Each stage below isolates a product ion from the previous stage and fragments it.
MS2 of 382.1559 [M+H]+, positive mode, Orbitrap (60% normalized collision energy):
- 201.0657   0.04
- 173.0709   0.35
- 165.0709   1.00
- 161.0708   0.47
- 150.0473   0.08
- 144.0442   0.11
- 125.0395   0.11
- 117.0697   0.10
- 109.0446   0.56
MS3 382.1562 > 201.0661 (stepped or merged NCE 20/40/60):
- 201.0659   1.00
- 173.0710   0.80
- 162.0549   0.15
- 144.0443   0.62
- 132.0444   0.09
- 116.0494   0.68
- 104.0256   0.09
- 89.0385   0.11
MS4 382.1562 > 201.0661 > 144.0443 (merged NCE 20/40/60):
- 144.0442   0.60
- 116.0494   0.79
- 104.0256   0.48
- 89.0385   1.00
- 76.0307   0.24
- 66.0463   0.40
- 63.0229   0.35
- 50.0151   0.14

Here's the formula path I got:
C21H21FN3O3+ -(C10H12FNO)-> C11H9N2O2+ -(C2H3NO)-> C9H6NO+
- Which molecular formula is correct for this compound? C21H20FN3O3
- Please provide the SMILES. COc1cc2c(cc1F)CCC2NC(=O)Cn1c(C)nc2ccccc2c1=O
